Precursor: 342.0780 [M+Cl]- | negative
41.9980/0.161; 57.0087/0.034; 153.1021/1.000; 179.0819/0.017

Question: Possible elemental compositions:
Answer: C15H18ClN3O2 (-0.5 ppm), C12H21NO6S (-1.2 ppm), C12H22Cl2F3N (+1.5 ppm), C8H18ClN9S (-2.7 ppm); 19 CHNOPSFCl formulas within 5 ppm
Question: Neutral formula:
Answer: C15H18ClN3O2
Question: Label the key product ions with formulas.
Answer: 41.9980 CNO-
Question: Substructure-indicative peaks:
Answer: 41.9980 = cyanate
Question: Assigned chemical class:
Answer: N-phenylureas
Question: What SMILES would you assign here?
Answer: O=C(NNC(=O)C1C2CCCCC21)Nc1ccc(Cl)cc1
Question: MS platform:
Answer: Orbitrap ID-X
Question: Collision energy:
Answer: NCE 60%
